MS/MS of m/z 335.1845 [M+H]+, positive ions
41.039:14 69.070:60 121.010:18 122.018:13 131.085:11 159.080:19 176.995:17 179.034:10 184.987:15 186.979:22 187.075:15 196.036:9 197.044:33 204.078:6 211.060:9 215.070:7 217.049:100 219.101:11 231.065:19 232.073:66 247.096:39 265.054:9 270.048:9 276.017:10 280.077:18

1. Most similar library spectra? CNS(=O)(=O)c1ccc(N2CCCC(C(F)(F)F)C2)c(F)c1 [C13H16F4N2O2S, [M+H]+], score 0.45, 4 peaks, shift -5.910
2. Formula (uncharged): C19H26O5
3. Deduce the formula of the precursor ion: C19H27O5+
4. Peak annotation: 247.096 C14H15O4+; 232.073 C13H12O4+; 217.049 C12H9O4+; 197.044 C9H9O5+; 69.070 C5H9+
5. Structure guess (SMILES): COC(=O)c1c2c(c(OC)c3c1CCC(C)(C)O3)OC(C)(C)CC2
6. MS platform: Orbitrap ID-X
7. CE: 60% (normalized)
